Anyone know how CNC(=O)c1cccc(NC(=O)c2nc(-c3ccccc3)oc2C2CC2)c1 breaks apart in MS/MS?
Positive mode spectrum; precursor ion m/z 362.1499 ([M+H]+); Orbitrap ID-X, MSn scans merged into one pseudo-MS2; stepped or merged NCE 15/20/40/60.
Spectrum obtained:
Abundant, over 30%: 184.0757 / 230.0813 | Less abundant, 5 to 30%: 212.0707 / 104.0494 / 103.0541 / 53.0386 / 133.0760 / 331.1081 / 69.0334 / 129.0698 / 362.1500 / 51.0229 / 77.0385 / 95.0491 / 156.0806 / 118.0524
